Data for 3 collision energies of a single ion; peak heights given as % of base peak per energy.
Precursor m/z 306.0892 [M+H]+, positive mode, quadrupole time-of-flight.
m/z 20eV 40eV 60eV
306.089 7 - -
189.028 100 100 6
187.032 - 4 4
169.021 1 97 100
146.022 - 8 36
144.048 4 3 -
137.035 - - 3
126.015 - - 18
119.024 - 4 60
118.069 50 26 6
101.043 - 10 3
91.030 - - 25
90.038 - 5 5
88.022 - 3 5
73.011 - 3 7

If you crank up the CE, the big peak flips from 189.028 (C7H4F3N2O+) to 169.021 (C7H3F2N2O+).
Question: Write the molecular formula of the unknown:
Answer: C12H14F3N3OS
Question: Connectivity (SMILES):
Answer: O=C(Nc1cccc(C(F)(F)F)n1)N1CCCSCC1
